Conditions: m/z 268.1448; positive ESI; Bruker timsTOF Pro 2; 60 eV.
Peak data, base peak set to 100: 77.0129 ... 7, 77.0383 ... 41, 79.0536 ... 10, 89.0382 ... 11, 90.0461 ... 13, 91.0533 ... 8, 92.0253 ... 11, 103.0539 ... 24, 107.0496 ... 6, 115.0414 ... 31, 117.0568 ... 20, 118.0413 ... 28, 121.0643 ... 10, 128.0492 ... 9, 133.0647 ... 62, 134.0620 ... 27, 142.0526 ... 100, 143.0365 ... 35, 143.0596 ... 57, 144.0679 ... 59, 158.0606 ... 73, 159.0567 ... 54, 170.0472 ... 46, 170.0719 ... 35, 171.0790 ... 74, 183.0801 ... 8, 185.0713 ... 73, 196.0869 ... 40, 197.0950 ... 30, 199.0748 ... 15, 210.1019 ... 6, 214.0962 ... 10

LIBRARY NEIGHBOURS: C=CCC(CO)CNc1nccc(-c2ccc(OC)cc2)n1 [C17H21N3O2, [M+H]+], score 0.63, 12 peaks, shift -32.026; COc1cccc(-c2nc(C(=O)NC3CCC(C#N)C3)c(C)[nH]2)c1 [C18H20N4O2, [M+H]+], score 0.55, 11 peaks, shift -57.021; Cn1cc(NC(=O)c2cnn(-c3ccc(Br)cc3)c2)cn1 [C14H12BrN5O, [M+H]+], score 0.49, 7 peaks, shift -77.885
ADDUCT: [M+H-NH3]+
CANDIDATE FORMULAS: C16H20N4O (+1.3 ppm), C16H28S2 (+2.9 ppm), C15H25ClN2O (-5.2 ppm), C9H25N4O4P (+9.6 ppm); 17 CHNOPSFCl formulas within 10 ppm
FORMULA: C16H20N4O
FRAGMENTS: 185.0713 C11H9N2O+, 170.0472 C10H6N2O+, 144.0679 C9H8N2+, 143.0596 C9H7N2+, 142.0526 C9H6N2+
DIAGNOSTIC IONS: 77.0383 = phenyl
GROUPS: methoxy; primary amine; benzene ring; piperidine; pyrimidine
NAME: 1-[4-(4-methoxyphenyl)pyrimidin-2-yl]piperidin-4-amine
SMILES: COc1ccc(-c2ccnc(N3CCC(N)CC3)n2)cc1
